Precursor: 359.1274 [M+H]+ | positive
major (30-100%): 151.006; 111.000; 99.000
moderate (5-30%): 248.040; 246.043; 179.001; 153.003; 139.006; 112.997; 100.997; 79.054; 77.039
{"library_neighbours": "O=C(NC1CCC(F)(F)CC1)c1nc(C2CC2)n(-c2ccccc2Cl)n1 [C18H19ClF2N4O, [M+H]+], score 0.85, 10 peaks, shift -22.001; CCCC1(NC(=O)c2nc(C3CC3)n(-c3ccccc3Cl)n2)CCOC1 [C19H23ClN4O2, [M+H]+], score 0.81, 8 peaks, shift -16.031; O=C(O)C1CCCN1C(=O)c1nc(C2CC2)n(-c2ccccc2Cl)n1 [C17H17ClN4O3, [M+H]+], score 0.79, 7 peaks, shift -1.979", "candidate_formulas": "C18H19ClN4O2 (+1.3 ppm), C17H19N4O3P (+1.8 ppm), C10H24Cl2N8S (-5.7 ppm), C13H21F3N2O4S (+7.6 ppm), C14H15ClN10 (+8.8 ppm); 96 CHNOPSFCl formulas within 10 ppm", "formula": "C18H19ClN4O2", "rdbe": "11", "groups": "amide; alcohol; benzene ring; aryl chloride", "smiles": "O=C(NC1C=CC(CO)C1)c1nc(C2CC2)n(-c2ccccc2Cl)n1", "instrument": "Bruker timsTOF Pro 2", "collision_energy": "60 eV", "ccs": "186.8"}
